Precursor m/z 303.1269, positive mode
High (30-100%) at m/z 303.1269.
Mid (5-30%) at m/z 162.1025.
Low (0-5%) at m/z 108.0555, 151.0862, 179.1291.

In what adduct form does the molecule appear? [M+H]+
Exact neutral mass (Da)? 302.1201
Which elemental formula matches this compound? C15H18N4OS
Top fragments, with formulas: 179.1291 C9H15N4+, 162.1025 C9H12N3+, 108.0555 C5H6N3+
Putative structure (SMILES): O=C(Cc1ccsc1)NCC1CCCN1c1ncccn1
Which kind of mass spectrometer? Orbitrap ID-X
Energy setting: NCE 20
